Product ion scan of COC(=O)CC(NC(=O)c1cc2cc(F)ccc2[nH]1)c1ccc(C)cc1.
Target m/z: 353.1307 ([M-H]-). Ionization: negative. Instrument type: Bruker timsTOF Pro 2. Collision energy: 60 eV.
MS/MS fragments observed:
114.0345 | 13% <C8H4N-> / 133.0330 | 4% <C8H4FN-> / 134.0411 | 100% <C8H5FN-> / 159.0366 | 10% <C9H4FN2->
CCS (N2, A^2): 191.9
